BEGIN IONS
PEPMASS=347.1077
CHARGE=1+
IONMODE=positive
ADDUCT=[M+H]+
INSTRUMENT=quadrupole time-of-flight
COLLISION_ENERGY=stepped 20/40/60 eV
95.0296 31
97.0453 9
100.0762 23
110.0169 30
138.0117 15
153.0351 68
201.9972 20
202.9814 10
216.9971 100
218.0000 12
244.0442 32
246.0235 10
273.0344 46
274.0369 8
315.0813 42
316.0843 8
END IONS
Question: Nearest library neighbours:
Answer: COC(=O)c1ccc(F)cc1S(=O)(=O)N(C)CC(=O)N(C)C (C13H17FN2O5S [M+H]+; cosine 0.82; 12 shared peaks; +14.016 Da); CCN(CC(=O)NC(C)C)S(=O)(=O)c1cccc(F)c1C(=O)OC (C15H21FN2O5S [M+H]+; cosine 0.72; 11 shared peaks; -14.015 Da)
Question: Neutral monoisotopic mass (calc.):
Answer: 346.0999
Question: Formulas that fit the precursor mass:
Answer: C19H20Cl2N2 (+0.2 ppm), C14H19FN2O5S (+1.6 ppm), C13H24ClFO5S (-3.7 ppm), C12H25Cl2N2O3P (+7.0 ppm); 93 CHNOPSFCl formulas within 10 ppm
Question: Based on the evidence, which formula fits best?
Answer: C14H19FN2O5S
Question: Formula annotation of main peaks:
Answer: 273.0344 C10H10FN2O4S+; 216.9971 C8H6FO4S+; 153.0351 C8H6FO2+
Question: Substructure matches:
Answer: ester, amide, methoxy, sulfonamide, benzene ring, aryl fluoride
Question: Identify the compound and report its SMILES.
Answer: COC(=O)c1ccc(F)cc1S(=O)(=O)N(C)CC(=O)NC(C)C
Question: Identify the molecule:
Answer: methyl 4-fluoro-2-[methyl({[(propan-2-yl)carbamoyl]methyl})sulfamoyl]benzoate
